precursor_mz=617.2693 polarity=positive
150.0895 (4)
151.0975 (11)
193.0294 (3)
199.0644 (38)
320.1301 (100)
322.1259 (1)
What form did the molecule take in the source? [2M+Na]+
Anyone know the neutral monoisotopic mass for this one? 297.1399
Best-fit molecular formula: C15H23NO3S
Key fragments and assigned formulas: 320.1301 C15H23NNaO3S+; 150.0895 C7H13NNaO+
Tentative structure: c1ccc(CS(=O)C(C)C(=O)NC(C)(C)C)cc1OC
Which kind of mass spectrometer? Bruker timsTOF Pro 2
CE: stepped 20/40/60 eV
CCS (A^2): 253.2
